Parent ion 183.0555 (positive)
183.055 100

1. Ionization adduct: [M+H]+
2. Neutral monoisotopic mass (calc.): 182.0480
3. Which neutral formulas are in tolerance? C11H6N2O (+1.2 ppm)
4. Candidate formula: C11H6N2O
5. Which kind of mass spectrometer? Orbitrap ID-X
6. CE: 20% (normalized)
